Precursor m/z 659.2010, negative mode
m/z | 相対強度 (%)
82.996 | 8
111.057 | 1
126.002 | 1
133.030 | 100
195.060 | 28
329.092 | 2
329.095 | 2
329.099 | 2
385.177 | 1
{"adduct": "[2M-H]-", "formula": "C17H18N2O3S", "fragments": "195.060 C9H11N2OS-; 133.030 C8H5O2-; 82.996 C4H3S-", "smiles": "O=C(Cc1ccccc1O)N1CCN(C(=O)c2ccsc2)CC1", "instrument": "Bruker timsTOF Pro 2", "collision_energy": "60 eV", "ccs": "231.2"}
